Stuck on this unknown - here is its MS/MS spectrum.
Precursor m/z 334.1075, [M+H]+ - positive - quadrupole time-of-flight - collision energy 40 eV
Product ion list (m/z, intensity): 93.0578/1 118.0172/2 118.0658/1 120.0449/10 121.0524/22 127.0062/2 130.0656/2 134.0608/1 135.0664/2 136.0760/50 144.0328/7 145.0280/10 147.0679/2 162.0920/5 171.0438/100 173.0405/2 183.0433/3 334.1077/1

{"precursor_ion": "C15H17ClN5O2+", "formula": "C15H16ClN5O2", "rdbe": "10", "groups": "lactam, methoxy, aniline nitrogen, benzene ring, pyrimidine, aryl chloride", "smiles": "c1ccc(OC)c(N2CCC(Nc3ncnc(N)c3Cl)C2=O)c1"}
